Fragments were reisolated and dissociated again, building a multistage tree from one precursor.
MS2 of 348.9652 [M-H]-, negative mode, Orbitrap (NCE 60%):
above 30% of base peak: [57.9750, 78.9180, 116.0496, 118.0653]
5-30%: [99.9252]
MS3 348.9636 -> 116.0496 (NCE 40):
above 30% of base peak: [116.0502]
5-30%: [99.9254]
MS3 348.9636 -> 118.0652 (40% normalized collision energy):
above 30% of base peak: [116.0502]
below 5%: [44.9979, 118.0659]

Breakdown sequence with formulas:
C14H10BrN2O2S- -(C6H4BrNO2S)-> C8H6N-
C14H10BrN2O2S- -(C6H2BrNO2S)-> C8H8N-
FORMULA: C14H11BrN2O2S
SMILES: O=C(NC(=S)N1CCc2ccccc21)c1ccc(Br)o1
